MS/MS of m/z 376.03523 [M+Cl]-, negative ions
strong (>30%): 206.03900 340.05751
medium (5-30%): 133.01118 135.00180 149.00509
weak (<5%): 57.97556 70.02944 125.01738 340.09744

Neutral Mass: 341.0657
Formula: C17H15N3OS2
Fragments: 340.05751 C17H14N3OS2-, 206.03900 C9H8N3OS-, 149.00509 C6H3N3S-, 135.00180 C6H3N2S-, 133.01118 C8H5S-
Groups: alcohol; benzene ring; pyridine; thiophene; thiazole
Smiles: CC(O)(CNc1nc2cnccc2s1)c1cc2ccccc2s1
Name: 2-(1-benzothiophen-2-yl)-1-({[1,3]thiazolo[4,5-c]pyridin-2-yl}amino)propan-2-ol
Instrument: Orbitrap ID-X, MSn scans merged into one pseudo-MS2
Collision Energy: stepped or merged NCE 15/20/40/60
